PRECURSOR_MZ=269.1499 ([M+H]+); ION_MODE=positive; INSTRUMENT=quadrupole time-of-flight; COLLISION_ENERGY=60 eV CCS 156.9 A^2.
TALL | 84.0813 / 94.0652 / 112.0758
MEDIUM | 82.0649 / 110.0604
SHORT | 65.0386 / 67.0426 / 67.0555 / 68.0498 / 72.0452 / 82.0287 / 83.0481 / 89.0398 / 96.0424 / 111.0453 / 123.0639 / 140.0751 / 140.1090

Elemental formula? C13H20N2O4. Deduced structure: CN1CCC(C(=O)N2CCCC(C(=O)O)C2)CC1=O.
